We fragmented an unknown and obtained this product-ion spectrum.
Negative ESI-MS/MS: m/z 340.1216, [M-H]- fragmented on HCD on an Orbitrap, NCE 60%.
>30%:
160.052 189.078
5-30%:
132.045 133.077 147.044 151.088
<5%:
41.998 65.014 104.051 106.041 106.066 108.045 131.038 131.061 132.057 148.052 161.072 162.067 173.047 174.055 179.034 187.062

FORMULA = C17H16FN5O2
SMILES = N1(C(=O)NCc2ccc(F)cc2)CCc2nc3cc[nH]n3c(=O)c2C1
